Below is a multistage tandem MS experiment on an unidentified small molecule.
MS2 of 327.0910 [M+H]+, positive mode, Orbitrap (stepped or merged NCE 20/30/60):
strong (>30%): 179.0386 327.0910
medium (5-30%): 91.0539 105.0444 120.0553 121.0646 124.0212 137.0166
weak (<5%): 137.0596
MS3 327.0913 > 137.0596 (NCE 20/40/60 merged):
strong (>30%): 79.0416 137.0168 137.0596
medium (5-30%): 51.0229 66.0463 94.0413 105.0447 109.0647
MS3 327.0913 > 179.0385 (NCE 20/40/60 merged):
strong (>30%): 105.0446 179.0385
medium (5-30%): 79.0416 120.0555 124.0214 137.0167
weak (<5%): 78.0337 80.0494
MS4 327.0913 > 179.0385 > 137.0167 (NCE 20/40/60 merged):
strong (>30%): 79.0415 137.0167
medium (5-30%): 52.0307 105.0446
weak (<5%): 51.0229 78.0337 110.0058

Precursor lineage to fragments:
C16H15N4O2S+ -(C8H6N4S)-> C8H9O2+
C16H15N4O2S+ -(C9H8O2)-> C7H7N4S+ -(CH2N2)-> C6H5N2S+
FORMULA	C16H14N4O2S
NAME	EiM08-38386
SMILES	COc1ccc(CC(=O)Nc2nnc(-c3cccnc3)s2)cc1
